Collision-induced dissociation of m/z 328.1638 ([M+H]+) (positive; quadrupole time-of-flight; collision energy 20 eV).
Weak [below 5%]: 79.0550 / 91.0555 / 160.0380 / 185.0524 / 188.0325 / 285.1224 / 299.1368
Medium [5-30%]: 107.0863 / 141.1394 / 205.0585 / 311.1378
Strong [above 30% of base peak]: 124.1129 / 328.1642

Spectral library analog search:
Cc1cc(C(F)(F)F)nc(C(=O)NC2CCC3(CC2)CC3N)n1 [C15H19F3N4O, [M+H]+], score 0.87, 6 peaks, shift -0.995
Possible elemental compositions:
C18H24ClF2N (0.0 ppm), C16H20F3N3O (+2.1 ppm), C14H25F3NO2P (-3.0 ppm), C15H31Cl2NS (+3.4 ppm), C13H29NO4S2 (+8.3 ppm); 34 CHNOPSFCl formulas within 10 ppm
Molecular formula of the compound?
C16H20F3N3O
What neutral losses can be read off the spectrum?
H3N (ammonia) to 311.1378
Canonical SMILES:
NC1CC12CCC(NC(=O)Cc1cnccc1C(F)(F)F)CC2
